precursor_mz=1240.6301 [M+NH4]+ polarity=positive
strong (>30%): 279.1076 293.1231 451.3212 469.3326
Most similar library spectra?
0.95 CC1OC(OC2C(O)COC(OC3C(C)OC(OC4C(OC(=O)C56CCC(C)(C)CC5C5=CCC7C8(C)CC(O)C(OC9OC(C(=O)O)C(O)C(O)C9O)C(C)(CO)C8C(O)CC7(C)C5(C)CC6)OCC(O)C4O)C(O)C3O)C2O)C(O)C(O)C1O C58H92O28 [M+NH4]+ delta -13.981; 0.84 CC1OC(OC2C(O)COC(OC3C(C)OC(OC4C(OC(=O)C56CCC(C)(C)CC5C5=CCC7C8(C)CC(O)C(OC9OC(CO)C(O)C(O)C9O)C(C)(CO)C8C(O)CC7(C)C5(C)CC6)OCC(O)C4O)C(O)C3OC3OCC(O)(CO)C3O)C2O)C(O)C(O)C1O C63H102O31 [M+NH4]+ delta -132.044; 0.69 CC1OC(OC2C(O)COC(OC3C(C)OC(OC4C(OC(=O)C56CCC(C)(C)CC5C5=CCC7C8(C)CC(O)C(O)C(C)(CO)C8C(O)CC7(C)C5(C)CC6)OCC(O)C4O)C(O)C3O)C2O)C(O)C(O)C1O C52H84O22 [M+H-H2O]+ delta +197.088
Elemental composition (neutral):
C58H94O27
Total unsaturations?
12
Superclass/class:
Prenol lipids / Terpene glycosides
Compound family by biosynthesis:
Terpenoids / Triterpenoids / Oleanane triterpenoids
Structure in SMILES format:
CC1OC(OC2C(O)COC(OC3C(C)OC(OC4C(OC(=O)C56CCC(C)(C)CC5C5=CCC7C8(C)CC(O)C(OC9OC(CO)C(O)C(O)C9O)C(C)(CO)C8C(O)CC7(C)C5(C)CC6)OCC(O)C4O)C(O)C3O)C2O)C(O)C(O)C1O
What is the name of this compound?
Mi-saponin A
Family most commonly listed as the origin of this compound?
Sapotaceae
Instrument:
Orbitrap ID-X
Energy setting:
NCE 15
